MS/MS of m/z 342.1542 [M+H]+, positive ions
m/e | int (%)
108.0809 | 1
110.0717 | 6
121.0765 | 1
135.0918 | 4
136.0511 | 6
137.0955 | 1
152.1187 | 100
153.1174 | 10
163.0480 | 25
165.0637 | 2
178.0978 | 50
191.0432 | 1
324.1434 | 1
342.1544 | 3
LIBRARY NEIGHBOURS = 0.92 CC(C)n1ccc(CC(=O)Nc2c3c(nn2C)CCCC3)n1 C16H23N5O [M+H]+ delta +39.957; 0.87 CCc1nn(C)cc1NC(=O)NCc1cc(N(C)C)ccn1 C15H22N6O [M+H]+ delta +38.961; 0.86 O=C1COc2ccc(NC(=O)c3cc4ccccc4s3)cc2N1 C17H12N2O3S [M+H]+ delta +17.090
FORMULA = C15H18F3N5O
PRECURSOR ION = C15H19F3N5O+
SMILES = Cn1nc2c(c1NC(=O)Cc1ccn(CC(F)(F)F)n1)CCCC2
NAME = N-(2-methyl-4,5,6,7-tetrahydro-2H-indazol-3-yl)-2-[1-(2,2,2-trifluoroethyl)-1H-pyrazol-3-yl]acetamide
INSTRUMENT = Bruker timsTOF Pro 2
COLLISION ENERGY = 40 eV
CCS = 175.2
